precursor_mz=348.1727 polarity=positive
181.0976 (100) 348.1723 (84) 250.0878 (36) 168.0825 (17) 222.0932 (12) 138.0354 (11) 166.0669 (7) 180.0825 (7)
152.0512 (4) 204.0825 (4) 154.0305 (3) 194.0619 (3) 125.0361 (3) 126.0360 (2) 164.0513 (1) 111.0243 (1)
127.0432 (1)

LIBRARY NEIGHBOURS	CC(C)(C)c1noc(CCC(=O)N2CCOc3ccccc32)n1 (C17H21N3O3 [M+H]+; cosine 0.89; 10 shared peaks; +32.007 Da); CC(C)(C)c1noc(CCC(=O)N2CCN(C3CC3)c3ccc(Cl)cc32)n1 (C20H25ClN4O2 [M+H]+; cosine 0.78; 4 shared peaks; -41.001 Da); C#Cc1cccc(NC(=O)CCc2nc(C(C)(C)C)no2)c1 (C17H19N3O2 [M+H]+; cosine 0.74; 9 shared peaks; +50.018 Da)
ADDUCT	[M+H]+
CANDIDATE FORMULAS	C18H22FN3O3 (+2.6 ppm), C14H21N9S (+3.9 ppm), C18H22F5N (-5.2 ppm), C11H25N9S2 (-5.8 ppm); 52 CHNOPSFCl formulas within 10 ppm
FORMULA	C18H22FN3O3
RDBE	9
SMILES	CC1CN(C(=O)CCc2nc(C(C)(C)C)no2)c2cccc(F)c2O1
INSTRUMENT	Bruker timsTOF Pro 2
COLLISION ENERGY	stepped 20/40/60 eV
CCS	186.2
